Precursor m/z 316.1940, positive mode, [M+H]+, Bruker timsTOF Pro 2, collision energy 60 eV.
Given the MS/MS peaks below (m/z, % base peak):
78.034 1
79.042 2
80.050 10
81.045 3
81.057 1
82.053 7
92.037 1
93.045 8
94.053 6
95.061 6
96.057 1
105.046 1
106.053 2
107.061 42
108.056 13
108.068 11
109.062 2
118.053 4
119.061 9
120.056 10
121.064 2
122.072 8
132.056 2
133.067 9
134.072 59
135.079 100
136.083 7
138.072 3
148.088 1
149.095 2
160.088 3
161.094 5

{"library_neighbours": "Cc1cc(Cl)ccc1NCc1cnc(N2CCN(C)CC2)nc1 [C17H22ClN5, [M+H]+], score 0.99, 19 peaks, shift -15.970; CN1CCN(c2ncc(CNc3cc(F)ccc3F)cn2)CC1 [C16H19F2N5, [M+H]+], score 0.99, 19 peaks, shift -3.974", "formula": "C17H22FN5", "precursor_ion": "C17H23FN5+", "fragments": "135.079 C7H9N3+; 134.072 C7H8N3+; 108.056 C5H6N3+", "groups": "tertiary amine, aniline nitrogen, benzene ring, piperazine, pyrimidine, aryl fluoride", "smiles": "Cc1ccc(F)c(NCc2cnc(N3CCN(C)CC3)nc2)c1", "name": "2-fluoro-5-methyl-N-{[2-(4-methylpiperazin-1-yl)pyrimidin-5-yl]methyl}aniline"}
